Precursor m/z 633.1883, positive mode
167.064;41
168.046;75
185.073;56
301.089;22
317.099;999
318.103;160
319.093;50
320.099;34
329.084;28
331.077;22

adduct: [2M+H]+
formula: C13H20N2O3S2
precursor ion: C26H41N4O6S4+
fragments: 317.099 C13H21N2O3S2+, 185.073 C8H13N2OS+, 168.046 C8H10NOS+, 167.064 C8H11N2S+
rdbe: 5
smiles: CC(C)Cc1nc(C(=O)NC2(C)CCS(=O)(=O)C2)cs1
instrument: Bruker timsTOF Pro 2
collision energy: 40 eV
ccs: 233.3
